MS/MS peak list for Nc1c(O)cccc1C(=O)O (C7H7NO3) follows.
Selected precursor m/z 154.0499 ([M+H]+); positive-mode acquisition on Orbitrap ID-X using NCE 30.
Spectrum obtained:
HIGH: [136.039]
MID: [80.049	108.044]
LOW: [126.055]
